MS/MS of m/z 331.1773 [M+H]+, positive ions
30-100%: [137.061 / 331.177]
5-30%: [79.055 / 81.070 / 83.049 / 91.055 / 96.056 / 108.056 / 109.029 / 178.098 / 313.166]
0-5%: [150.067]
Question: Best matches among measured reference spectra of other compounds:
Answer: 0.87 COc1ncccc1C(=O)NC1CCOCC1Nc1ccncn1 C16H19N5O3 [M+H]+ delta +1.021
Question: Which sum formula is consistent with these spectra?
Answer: C17H22N4O3
Question: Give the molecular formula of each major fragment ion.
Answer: 178.098 C9H12N3O+; 137.061 C8H9O2+; 109.029 C6H5O2+; 108.056 C5H6N3+; 96.056 C4H6N3+
Question: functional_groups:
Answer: amide; furan; pyrimidine
Question: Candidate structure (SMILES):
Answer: CCCc1occc1C(=O)NC1CCOCC1Nc1ccncn1
Question: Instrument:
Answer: Bruker timsTOF Pro 2
Question: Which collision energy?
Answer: 20/40/60 eV combined
Question: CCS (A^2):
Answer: 184.6
